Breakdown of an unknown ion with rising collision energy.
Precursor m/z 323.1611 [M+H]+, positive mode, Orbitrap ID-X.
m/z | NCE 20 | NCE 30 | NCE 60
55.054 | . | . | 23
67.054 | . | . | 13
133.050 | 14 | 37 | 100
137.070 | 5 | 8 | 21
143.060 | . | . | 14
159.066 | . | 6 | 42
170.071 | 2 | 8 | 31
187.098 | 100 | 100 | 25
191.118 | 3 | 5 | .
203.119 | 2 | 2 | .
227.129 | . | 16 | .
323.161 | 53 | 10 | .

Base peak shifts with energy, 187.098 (C10H11N4+) first, then 133.050 (C6H5N4+) at the top of the ramp.
{"fragments": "187.098 C10H11N4+; 170.071 C10H8N3+; 159.066 C8H7N4+; 143.060 C9H7N2+; 137.070 C7H9N2O+; 133.050 C6H5N4+; 67.054 C5H7+; 55.054 C4H7+", "formula": "C17H18N6O", "name": "3-(3-{[(6-cyclopropylpyridazin-3-yl)oxy]methyl}pyrrolidin-1-yl)pyrazine-2-carbonitrile", "smiles": "N#Cc1nccnc1N1CCC(COc2ccc(C3CC3)nn2)C1"}
